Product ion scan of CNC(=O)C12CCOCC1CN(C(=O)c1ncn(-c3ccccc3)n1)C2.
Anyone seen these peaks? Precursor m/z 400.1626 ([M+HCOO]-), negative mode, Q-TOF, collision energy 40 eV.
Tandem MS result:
+++ (above 30% of base peak): 144.057 [C8H6N3-] | ++ (5-30%): 354.153,267.123,117.045 [C7H5N2-] | + (below 5%): 117.052
Ion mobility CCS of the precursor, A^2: 193.8
